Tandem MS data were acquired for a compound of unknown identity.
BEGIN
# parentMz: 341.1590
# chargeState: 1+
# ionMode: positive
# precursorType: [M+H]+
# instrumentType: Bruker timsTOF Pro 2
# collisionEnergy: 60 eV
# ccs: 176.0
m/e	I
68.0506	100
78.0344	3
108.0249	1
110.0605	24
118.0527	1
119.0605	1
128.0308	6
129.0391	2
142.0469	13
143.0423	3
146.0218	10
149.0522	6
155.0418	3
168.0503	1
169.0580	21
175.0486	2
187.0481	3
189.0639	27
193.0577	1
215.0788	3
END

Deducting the [M+H]+ adduct from the precursor gives 341.1590 - 1.0073 = 340.1517 Da.
formula_candidates=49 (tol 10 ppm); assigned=C16H19F3N4O; error=+1.8 ppm; rdbe=8
Product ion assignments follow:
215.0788 C10H10F3N2+, loss of C6H10N2O
189.0639 C8H8F3N2+, loss of C8H12N2O
146.0218 C6H3F3N+, loss of C10H17N3O
128.0308 C6H4F2N+, loss of C10H16FN3O
110.0605 C6H8NO+, loss of C10H12F3N3
68.0506 C4H6N+, loss of C12H14F3N3O
Assign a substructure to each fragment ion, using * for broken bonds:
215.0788 *CCN(CC*)c1cccc(C(F)(F)F)n1
146.0218 *c1cccc(C(F)(F)F)n1
110.0605 *Cc1c(C)noc1C
Identified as C1CN(c2cccc(C(F)(F)F)n2)CCN1Cc1c(C)noc1C (molecular formula C16H19F3N4O).
